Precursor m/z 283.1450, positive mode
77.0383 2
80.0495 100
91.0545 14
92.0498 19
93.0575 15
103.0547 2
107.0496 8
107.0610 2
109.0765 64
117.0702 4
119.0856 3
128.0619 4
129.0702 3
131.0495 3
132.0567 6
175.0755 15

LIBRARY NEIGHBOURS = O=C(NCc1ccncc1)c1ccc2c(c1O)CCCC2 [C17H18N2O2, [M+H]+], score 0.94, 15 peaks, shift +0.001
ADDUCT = [M+H]+
FORMULA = C17H18N2O2
PRECURSOR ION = C17H19N2O2+
FRAGMENTS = 175.0755 C11H11O2+; 132.0567 C9H8O+; 109.0765 C6H9N2+; 107.0496 C7H7O+; 93.0575 C6H7N+; 92.0498 C6H6N+; 91.0545 C7H7+; 80.0495 C5H6N+
DIAGNOSTIC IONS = 91.0545 = benzyl/tropylium
SMILES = O=C(NCc1cccnc1)c1ccc2c(c1O)CCCC2
NAME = 1-hydroxy-N-[(pyridin-3-yl)methyl]-5,6,7,8-tetrahydronaphthalene-2-carboxamide
INSTRUMENT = Bruker timsTOF Pro 2
COLLISION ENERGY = 60 eV
CCS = 176.3
